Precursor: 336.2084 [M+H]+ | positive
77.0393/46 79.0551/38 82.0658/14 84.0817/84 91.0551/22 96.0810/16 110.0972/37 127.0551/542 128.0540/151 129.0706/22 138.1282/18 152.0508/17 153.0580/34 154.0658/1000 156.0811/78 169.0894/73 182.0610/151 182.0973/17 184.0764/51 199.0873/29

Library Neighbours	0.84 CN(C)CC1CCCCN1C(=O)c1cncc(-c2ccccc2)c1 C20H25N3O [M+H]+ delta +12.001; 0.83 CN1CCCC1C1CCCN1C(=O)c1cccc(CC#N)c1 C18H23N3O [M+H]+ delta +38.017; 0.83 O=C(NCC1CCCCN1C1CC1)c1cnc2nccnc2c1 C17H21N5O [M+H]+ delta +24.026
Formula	C21H25N3O
Smiles	CN1CCCC1C1CCCN1C(=O)c1cncc(-c2ccccc2)c1
Instrument	Bruker timsTOF Pro 2
Collision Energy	60 eV
